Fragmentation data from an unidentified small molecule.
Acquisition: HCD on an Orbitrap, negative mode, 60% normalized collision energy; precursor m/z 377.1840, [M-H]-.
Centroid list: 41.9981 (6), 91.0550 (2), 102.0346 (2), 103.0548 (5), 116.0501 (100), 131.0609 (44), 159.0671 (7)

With [M-H]- as the ion type, we get M = 377.1840 + 1.0073 = 378.1913.
formula_candidates=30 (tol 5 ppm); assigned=C19H22N8O; error=-1.0 ppm; rdbe=13
Fragment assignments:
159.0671 C8H7N4-, loss of C11H14N4O
131.0609 C8H7N2-, loss of C11H14N6O
41.9981 CNO-, loss of C18H21N7; cyanate
Conclusion: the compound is Cc1ccc(-c2nnn(CC(=O)NC3CCCN(c4cccnn4)C3)n2)cc1, formula C19H22N8O.
